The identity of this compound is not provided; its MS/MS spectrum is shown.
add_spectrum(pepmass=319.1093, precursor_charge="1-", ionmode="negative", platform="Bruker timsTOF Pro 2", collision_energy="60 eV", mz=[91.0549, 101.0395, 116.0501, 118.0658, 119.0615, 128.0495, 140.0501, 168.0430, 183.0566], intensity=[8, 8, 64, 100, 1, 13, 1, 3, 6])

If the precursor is [M-H]-, then M = 319.1093 + 1.0073 = 320.1166 Da.
59 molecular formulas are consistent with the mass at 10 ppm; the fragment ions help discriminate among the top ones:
C12H16N8OS -0.6 ppm, 100%
C19H16N2O3 +1.5 ppm, 99%
C16H17FN2O4 -2.1 ppm, 100%
C17H13FN6 -6.2 ppm, 100%
Equally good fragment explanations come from C19H16N2O3 and C17H13FN6. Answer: C19H16N2O3, with +1.5 ppm error and RDBE 13.
Annotated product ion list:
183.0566 C11H7N2O-, loss of C8H8O2
128.0495 C9H6N-, loss of C10H9NO3
118.0658 C8H8N-, loss of C11H7NO3
116.0501 C8H6N-, loss of C11H9NO3
101.0395 C8H5-, loss of C11H10N2O3
91.0549 C7H7-, loss of C12H8N2O3
Substructure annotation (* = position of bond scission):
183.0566 *C(*)NC(=O)c1cccc2cccnc12
128.0495 *c1cccc2cccnc12
118.0658 *NC(*)Cc1ccccc1
116.0501 *NC(*)Cc1ccccc1
Verdict: O=C(NC(Cc1ccccc1)C(=O)O)c1cccc2cccnc12 (formula C19H16N2O3).
